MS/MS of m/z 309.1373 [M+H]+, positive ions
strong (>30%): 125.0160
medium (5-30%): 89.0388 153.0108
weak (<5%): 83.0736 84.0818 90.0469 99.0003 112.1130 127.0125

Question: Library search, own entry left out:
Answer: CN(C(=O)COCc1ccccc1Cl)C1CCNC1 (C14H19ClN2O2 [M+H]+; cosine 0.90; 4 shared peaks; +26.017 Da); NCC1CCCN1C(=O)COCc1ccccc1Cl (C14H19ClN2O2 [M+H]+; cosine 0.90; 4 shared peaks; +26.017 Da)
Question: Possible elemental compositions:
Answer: C9H21ClN8S (+0.6 ppm), C16H21ClN2O2 (+2.8 ppm), C11H22Cl2N6 (+5.6 ppm), C9H15F3N8O (-6.7 ppm), C11H18F6N2O (-7.5 ppm); 35 CHNOPSFCl formulas within 10 ppm
Question: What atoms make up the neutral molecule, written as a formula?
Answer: C16H21ClN2O2
Question: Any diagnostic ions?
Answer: 125.0160 = chlorobenzyl; 84.0818 = tetrahydropyridinium (piperidine type)
Question: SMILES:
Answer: CC(N)C1CCCN(C(=O)C2Cc3cc(Cl)ccc3O2)C1
Question: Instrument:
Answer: Bruker timsTOF Pro 2
Question: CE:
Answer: 60 eV
Question: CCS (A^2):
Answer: 174.2
